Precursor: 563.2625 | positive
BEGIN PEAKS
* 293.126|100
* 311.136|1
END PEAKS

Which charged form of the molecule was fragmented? [2M+Na]+
neutral_monoisotopic_mass: 270.1368
Formula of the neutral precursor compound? C16H18N2O2
Which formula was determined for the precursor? C32H36N4NaO4+
MS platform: Bruker timsTOF Pro 2
Which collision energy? stepped 20/40/60 eV
Collision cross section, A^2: 238.2
